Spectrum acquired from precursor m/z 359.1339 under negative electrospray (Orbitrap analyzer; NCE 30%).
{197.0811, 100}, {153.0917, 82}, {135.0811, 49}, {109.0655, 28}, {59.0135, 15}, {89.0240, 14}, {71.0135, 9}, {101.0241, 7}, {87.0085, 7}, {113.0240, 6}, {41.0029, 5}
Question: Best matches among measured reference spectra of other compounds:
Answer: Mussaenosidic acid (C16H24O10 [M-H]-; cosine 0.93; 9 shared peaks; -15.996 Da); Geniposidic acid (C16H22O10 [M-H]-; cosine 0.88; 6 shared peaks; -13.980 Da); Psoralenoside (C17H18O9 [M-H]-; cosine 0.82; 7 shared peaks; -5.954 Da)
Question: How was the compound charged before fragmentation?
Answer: [M-H]-
Question: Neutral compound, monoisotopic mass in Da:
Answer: 360.1420
Question: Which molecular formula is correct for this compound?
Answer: C16H24O9
Question: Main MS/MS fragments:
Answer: 197.0811 C10H13O4-; 153.0917 C9H13O2-; 135.0811 C9H11O-; 109.0655 C7H9O-; 101.0241 C4H5O3-; 89.0240 C3H5O3-; 71.0135 C3H3O2-; 59.0135 C2H3O2-
Question: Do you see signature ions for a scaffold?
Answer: 113.0240 = hexuronic-acid or hexose ring fragment, 59.0135 = acetate or sugar cross-ring ion
Question: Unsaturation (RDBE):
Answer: 5
Question: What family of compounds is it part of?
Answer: Prenol lipids / Terpene glycosides
Question: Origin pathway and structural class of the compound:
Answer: Terpenoids; Monoterpenoids
Question: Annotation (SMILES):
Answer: CC1CCC2C(C(=O)O)=COC(OC3OC(CO)C(O)C(O)C3O)C12
Question: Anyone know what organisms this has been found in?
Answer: Argylia radiata, Nepeta cataria, Pedicularis verticillata, among others
